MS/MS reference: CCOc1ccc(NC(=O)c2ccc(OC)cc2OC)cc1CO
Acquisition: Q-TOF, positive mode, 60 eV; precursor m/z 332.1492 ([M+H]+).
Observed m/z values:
77.0388 299
79.0180 82
79.0547 43
92.0259 151
94.0414 69
107.0130 230
107.0494 95
109.0655 90
122.0365 725
135.0444 163
150.0315 228
165.0549 999
CCS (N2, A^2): 183.8
